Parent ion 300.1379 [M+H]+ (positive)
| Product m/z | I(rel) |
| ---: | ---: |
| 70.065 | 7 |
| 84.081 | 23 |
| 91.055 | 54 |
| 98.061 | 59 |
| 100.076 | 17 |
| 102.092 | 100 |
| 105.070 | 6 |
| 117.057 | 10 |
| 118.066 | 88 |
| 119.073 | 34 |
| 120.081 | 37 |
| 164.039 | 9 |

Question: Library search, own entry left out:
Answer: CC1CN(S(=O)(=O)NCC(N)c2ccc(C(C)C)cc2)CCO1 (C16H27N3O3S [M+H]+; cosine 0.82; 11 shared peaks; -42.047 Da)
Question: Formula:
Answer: C13H21N3O3S
Question: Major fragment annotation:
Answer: 118.066 C8H8N+, 102.092 C5H12NO+, 98.061 C5H8NO+
Question: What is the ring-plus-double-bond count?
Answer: 5
Question: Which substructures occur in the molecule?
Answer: primary amine, sulfonamide, benzene ring, morpholine
Question: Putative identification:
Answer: N-(2-amino-2-phenylethyl)-2-methylmorpholine-4-sulfonamide
Question: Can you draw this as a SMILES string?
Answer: CC1CN(S(=O)(=O)NCC(N)c2ccccc2)CCO1
Question: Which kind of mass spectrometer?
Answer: Bruker timsTOF Pro 2
Question: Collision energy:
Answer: 40 eV
Question: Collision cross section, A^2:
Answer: 172.2
